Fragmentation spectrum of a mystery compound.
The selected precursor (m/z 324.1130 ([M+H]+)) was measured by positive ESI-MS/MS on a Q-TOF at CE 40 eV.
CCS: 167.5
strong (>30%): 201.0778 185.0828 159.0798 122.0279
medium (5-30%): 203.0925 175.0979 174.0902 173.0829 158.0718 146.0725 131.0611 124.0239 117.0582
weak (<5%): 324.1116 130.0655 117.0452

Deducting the [M+H]+ adduct from the precursor gives 324.1130 - 1.0073 = 323.1057 Da.
Elemental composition C13H17N5O3S (+1.6 ppm, RDBE 8), picked from 56 formulas within 10 ppm.
Proposed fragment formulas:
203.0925 C10H11N4O+, loss of C3H7NO2S
201.0778 C10H9N4O+, loss of C3H9NO2S
185.0828 C10H9N4+, loss of C3H9NO3S
175.0979 C9H11N4+, loss of C4H7NO3S
173.0829 C9H9N4+, loss of C4H9NO3S
158.0718 C9H8N3+, loss of C4H10N2O3S
146.0725 C8H8N3+, loss of C5H10N2O3S
131.0611 C8H7N2+, loss of C5H11N3O3S
122.0279 C3H8NO2S+, loss of C10H10N4O
Annotation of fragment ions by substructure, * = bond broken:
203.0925 *C(=O)NCc1ccnc(-n2cccn2)c1
201.0778 *C(=O)NCc1ccnc(-n2cccn2)c1
175.0979 *NCc1ccnc(-n2cccn2)c1
173.0829 *NCc1ccnc(-n2cccn2)c1
Compound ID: 2-(N-methylmethanesulfonamido)-N-{[2-(1H-pyrazol-1-yl)pyridin-4-yl]methyl}acetamide; molecular formula C13H17N5O3S; SMILES CN(CC(=O)NCc1ccnc(-n2cccn2)c1)S(C)(=O)=O
